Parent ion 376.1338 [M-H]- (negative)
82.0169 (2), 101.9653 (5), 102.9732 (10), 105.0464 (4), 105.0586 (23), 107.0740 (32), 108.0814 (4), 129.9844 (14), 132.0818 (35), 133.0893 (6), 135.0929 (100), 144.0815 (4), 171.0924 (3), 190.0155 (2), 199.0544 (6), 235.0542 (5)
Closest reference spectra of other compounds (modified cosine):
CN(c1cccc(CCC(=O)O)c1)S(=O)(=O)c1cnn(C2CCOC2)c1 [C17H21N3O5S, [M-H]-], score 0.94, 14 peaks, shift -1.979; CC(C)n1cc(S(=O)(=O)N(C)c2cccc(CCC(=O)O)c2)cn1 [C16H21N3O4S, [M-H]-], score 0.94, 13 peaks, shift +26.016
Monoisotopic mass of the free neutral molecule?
377.1409
Neutral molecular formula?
C18H23N3O4S
Ion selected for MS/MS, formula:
C18H22N3O4S-
RDBE:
9
Name:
3-[3-(N-methyl-1-cyclopentyl-1H-pyrazole-4-sulfonamido)phenyl]propanoic acid
Can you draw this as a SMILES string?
CN(c1cccc(CCC(=O)O)c1)S(=O)(=O)c1cnn(C2CCCC2)c1
Instrument:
Bruker timsTOF Pro 2
CE:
60 eV
Collision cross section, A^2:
184.9
